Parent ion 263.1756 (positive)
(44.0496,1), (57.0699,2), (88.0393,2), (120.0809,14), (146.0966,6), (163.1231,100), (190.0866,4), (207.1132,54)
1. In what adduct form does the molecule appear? [M+H]+
2. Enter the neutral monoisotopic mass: 262.1681
3. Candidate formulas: C15H22N2O2 (+0.7 ppm), C8H22N8S (-1.9 ppm), C12H23FN2O3 (-3.6 ppm), C10H23ClN6 (+4.0 ppm)
4. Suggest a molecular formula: C15H22N2O2
5. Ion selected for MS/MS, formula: C15H23N2O2+
6. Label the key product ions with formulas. 207.1132 C11H15N2O2+; 190.0866 C11H12NO2+; 163.1231 C10H15N2+; 146.0966 C10H12N+; 120.0809 C8H10N+
7. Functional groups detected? secondary amine; carbamate; benzene ring; piperazine
8. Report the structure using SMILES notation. CC(C)(C)OC(=O)N1CCNCC1c1ccccc1
9. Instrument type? Orbitrap ID-X
10. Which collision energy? NCE 20
